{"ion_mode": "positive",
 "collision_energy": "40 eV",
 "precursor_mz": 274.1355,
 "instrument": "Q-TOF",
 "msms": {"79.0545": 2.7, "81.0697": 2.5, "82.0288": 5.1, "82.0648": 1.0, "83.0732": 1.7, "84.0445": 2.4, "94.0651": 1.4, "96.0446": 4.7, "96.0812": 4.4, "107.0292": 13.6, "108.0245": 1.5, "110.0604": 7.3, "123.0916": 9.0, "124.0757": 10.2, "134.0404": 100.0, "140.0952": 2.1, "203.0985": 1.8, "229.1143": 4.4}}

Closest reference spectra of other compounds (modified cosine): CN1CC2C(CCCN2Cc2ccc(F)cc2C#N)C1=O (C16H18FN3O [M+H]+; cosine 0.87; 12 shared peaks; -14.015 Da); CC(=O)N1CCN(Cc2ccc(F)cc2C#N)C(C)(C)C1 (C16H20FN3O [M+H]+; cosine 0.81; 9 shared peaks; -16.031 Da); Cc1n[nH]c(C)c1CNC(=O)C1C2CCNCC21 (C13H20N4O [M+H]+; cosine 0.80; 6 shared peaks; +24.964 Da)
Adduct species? [M+H]+
State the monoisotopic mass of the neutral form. 273.1277
Give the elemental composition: C15H16FN3O
Precursor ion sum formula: C15H17FN3O+
Which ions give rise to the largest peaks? 134.0404 C8H5FN+, 124.0757 C7H10NO+, 123.0916 C7H11N2+, 110.0604 C6H8NO+, 107.0292 C7H4F+
Canonical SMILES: N#Cc1ccc(CN2CCCC3C(=O)NCC32)cc1F
